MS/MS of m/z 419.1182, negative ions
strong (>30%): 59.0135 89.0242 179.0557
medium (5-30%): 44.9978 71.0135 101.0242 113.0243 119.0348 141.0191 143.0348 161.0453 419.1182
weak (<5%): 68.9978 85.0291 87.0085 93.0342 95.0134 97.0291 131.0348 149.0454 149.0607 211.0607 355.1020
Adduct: [M+HCOO]-
Candidate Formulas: C21H24ClO2P (-0.7 ppm), C9H18F3N8O3P (+2.2 ppm), C16H22O10 (-3.5 ppm), C12H27ClN4O3S2 (-3.5 ppm); 62 CHNOPSFCl formulas within 5 ppm
Formula: C16H22O10
Fragments: 179.0557 C6H11O6-, 161.0453 C6H9O5-, 141.0191 C6H5O4-, 119.0348 C4H7O4-, 89.0242 C3H5O3-, 71.0135 C3H3O2-, 59.0135 C2H3O2-, 44.9978 CHO2-
Diagnostic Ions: 113.0243 = hexuronic-acid or hexose ring fragment, 59.0135 = acetate or sugar cross-ring ion
Class: Organooxygen compounds / Carbohydrates and carbohydrate conjugates
Np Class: Terpenoids / Monoterpenoids / Secoiridoid monoterpenoids
Groups: lactone; alcohol; glycoside
Smiles: C=CC1C(OC2OC(CO)C(O)C(O)C2O)OC=C2C(=O)OCCC21O
Name: Swertiamarin
Reported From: Swertia japonica, Gentiana lutea, Centaurium erythraea, Swertia pseudochinensis, among others
Instrument: Orbitrap ID-X
Collision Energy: merged NCE 15/20/60
